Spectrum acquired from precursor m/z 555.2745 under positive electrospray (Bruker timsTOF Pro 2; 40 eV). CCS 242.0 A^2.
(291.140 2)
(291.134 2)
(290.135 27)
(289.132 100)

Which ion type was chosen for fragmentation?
[2M+Na]+
Determine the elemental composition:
C17H18N2O
